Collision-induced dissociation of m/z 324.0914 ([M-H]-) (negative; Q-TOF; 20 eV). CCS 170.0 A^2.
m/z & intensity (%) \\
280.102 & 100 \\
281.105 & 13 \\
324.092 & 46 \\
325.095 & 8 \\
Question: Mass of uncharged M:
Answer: 325.0984
Question: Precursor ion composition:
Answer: C15H18NO5S-
Question: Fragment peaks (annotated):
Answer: 280.102 C14H18NO3S-
Question: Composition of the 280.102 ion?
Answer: C14H18NO3S-
Question: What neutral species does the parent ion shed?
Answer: CO2 (carbon dioxide) to 280.102
Question: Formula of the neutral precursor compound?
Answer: C15H19NO5S
Question: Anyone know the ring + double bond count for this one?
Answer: 7
Question: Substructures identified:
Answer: carboxylic acid, sulfonamide, benzene ring, piperidine
Question: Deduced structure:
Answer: O=C(O)C1CCCN(S(=O)(=O)c2ccc3c(c2)CCCO3)C1
Question: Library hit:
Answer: (3R)-1-(3,4-dihydro-2H-1-benzopyran-6-sulfonyl)piperidine-3-carboxylic acid
